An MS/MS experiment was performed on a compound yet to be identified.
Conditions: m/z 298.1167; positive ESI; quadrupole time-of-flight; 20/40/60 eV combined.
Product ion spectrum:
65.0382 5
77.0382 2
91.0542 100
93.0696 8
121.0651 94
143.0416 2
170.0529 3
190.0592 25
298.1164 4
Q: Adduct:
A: [M+H]+
Q: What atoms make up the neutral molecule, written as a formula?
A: C14H14F3N3O
Q: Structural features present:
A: methoxy; aniline nitrogen; benzene ring; pyrimidine; trifluoromethyl
Q: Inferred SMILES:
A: COc1ccccc1CNc1nc(C)cc(C(F)(F)F)n1
